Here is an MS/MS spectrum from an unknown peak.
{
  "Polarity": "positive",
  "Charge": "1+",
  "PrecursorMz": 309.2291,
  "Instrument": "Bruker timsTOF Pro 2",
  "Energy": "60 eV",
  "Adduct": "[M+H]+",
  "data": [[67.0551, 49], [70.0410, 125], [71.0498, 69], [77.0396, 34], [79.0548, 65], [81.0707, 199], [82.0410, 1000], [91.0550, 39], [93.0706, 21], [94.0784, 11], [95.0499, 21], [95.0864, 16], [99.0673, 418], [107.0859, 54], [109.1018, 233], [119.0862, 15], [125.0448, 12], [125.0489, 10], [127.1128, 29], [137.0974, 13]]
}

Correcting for [M+H]+, the parent compound comes out at 309.2291 - 1.0073 = 308.2218 Da.
Got 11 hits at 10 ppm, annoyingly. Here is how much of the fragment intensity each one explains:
C13H29FN4O3 -1.8 ppm, 55%
C16H28N4O2 +1.9 ppm, 100%
C14H33N2O3P -3.4 ppm, 68%
C9H25FN10O +6.9 ppm, 95%
The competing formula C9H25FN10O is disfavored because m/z 125.0489, explained by C16H28N4O2 as C6H7NO2+, is not a subformula ion of it.
Assigned: C16H28N4O2; ppm error +1.9; rings + double bonds 5.
Fragment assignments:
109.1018 C8H13+, loss of C8H16N4O2
107.0859 C8H11+, loss of C8H18N4O2
99.0673 C3H7N4+, loss of C13H22O2
82.0410 C3H4N3+, loss of C13H25NO2
81.0707 C6H9+, loss of C10H20N4O2
79.0548 C6H7+, loss of C10H22N4O2
71.0498 C4H7O+, loss of C12H22N4O
70.0410 C2H4N3+, loss of C14H25NO2
67.0551 C5H7+, loss of C11H22N4O2
For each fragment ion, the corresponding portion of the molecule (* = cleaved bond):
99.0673 *NCc1ncnn1*
82.0410 *Cc1ncnn1*
71.0498 *OC(*)C(C)C
70.0410 *c1ncnn1*
Best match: CC(C)C1OCCCC1C(=O)NCc1ncnn1C(C)(C)C [C16H28N4O2]
Any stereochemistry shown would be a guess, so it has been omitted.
